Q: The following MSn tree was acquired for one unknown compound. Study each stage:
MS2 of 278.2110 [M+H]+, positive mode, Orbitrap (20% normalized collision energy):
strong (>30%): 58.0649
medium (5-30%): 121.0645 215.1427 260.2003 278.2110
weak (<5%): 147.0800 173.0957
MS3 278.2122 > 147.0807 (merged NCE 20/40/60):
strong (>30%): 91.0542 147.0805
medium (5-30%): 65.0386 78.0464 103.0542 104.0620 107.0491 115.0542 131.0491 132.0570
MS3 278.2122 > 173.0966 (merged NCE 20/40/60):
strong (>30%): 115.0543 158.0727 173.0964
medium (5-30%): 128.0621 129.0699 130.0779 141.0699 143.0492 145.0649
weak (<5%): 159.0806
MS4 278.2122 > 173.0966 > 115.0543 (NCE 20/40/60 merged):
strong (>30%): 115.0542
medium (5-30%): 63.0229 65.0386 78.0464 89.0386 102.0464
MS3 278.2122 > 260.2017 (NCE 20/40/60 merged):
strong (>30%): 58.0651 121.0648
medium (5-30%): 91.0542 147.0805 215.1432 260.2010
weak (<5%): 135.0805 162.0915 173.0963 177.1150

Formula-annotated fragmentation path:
C17H28NO2+ -(C7H17NO)-> C10H11O+
C17H28NO2+ -(C5H15NO)-> C12H13O+ -(C3H6O)-> C9H7+
C17H28NO2+ -(H2O)-> C17H26NO+
1. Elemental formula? C17H27NO2
2. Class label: Benzenoids > Phenol ethers > Anisoles
3. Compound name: venlafaxine
4. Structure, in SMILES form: c1(C(CN(C)C)C2(O)CCCCC2)ccc(OC)cc1
